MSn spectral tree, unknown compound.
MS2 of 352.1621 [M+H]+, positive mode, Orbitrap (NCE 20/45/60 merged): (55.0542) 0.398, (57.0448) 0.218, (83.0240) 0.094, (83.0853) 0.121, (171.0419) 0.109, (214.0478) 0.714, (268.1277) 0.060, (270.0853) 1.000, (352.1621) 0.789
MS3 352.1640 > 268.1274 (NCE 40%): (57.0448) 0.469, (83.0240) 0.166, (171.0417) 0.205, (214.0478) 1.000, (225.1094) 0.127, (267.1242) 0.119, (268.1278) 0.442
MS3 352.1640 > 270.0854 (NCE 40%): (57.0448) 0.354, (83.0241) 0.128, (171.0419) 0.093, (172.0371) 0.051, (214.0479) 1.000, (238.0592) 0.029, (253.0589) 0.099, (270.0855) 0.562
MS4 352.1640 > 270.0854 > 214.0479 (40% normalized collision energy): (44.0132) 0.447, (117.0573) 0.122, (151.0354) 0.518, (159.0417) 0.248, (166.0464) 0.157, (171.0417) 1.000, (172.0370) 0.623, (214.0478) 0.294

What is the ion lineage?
C18H21F3N3O+ -(C6H10)-> C12H11F3N3O+ -(C2H4N2)-> C10H7F3NO+
Question: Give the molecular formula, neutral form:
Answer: C18H20F3N3O
Question: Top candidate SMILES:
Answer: COc1cc(-c2ccc(C(F)(F)F)cc2)nc(NC2CCCCC2)n1
